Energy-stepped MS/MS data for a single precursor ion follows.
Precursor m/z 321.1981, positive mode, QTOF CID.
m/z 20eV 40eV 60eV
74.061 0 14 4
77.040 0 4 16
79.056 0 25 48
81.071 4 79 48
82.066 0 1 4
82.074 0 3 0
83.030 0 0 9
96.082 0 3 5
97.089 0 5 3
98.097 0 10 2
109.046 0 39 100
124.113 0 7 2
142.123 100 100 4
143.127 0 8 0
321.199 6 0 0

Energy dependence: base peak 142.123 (C8H16NO+) at low CE -> 109.046 (C7H6F+) at high CE.
Which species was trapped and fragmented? [M+H]+
Exercise: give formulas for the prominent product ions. 142.123 C8H16NO+, 109.046 C7H6F+, 81.071 C6H9+, 74.061 C3H8NO+
State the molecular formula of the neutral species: C18H25FN2O2
Elucidated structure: CC(CNC(=O)N1CCOCC2(CCC2)C1)c1ccc(F)cc1
What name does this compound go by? N-[2-(4-fluorophenyl)propyl]-6-oxa-9-azaspiro[3.6]decane-9-carboxamide
